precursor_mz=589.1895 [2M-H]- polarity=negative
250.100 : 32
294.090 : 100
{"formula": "C15H18ClNO3", "precursor_ion": "C30H35Cl2N2O6-", "fragments": "294.090 C15H17ClNO3-; 250.100 C14H17ClNO-", "smiles": "Cc1cccc(C(=O)N2CCCCC2CC(=O)O)c1Cl", "instrument": "Bruker timsTOF Pro 2", "collision_energy": "stepped 20/40/60 eV", "ccs": "233.1"}
